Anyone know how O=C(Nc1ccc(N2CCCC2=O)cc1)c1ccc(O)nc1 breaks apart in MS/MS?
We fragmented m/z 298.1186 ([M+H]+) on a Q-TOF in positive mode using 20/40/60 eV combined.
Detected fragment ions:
strong (>30%): 122.0240 [C6H4NO2+] 298.1194 [C16H16N3O3+]
medium (5-30%): 94.0290 [C5H4NO+] 121.0762 [C7H9N2+] 177.1026 [C10H13N2O+] 256.1078 [C14H14N3O2+]
weak (<5%): 66.0340 [C4H4N+] 92.0495 [C6H6N+] 107.0604 [C6H7N2+] 159.0915 [C10H11N2+] 175.0861 [C10H11N2O+] 280.1085 [C16H14N3O2+]
CCS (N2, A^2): 165.1
